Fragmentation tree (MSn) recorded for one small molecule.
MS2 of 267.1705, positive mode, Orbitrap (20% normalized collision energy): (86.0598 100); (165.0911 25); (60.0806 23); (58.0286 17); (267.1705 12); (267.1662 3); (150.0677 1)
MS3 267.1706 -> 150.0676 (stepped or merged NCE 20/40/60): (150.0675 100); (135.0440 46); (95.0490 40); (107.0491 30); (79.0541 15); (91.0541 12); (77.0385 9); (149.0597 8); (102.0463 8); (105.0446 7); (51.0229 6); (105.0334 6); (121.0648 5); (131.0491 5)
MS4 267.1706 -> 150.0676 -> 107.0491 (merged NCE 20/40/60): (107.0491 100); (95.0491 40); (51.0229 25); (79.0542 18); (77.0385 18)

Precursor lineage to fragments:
C14H23N2O3+ -(C5H13N2O)-> C9H10O2+ -(C2H3O)-> C7H7O+
Adduct: [M+H]+
Formula: C14H22N2O3
Smiles: CCN(C)C(=O)NCCc1ccc(OC)c(OC)c1
